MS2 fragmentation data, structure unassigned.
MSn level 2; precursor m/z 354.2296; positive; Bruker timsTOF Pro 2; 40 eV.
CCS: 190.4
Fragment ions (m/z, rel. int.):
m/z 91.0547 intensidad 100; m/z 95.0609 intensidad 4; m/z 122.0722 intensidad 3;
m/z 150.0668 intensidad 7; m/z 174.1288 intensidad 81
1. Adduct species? [M+H]+
2. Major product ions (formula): 174.1288 C12H16N+, 150.0668 C7H8N3O+, 91.0547 C7H7+
3. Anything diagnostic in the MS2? 91.0547 = benzyl/tropylium
4. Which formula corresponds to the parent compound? C20H27N5O
5. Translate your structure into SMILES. CN(C)c1cnc(C(=O)N(C)C2CCCN(Cc3ccccc3)C2)cn1
